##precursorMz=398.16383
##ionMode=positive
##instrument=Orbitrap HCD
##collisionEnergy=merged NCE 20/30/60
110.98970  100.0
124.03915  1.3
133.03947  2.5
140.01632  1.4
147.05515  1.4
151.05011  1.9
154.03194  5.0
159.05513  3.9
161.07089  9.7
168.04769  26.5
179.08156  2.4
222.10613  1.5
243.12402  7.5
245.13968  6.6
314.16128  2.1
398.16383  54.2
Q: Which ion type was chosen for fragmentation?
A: [M+H]+
Q: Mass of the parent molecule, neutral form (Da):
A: 397.1572
Q: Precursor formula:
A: C20H24N5O2S+
Q: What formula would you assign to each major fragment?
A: 245.13968 C13H17N4O+; 243.12402 C13H15N4O+; 168.04769 C8H10NOS+; 154.03194 C7H8NOS+; 110.98970 C5H3OS+
Q: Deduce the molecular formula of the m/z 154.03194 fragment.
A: C7H8NOS+
Q: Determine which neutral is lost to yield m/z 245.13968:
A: C7H7NOS
Q: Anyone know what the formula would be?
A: C20H23N5O2S
Q: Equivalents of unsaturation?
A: 12
Q: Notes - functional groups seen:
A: amide; aniline nitrogen; pyridine; thiophene
Q: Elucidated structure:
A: CCCc1noc(-c2cccnc2N2CCCN(C(=O)c3cccs3)CC2)n1
Q: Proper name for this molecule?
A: 1-[3-(3-PROPYL-1,2,4-OXADIAZOL-5-YL)PYRIDIN-2-YL]-4-(THIOPHENE-2-CARBONYL)-1,4-DIAZEPANE
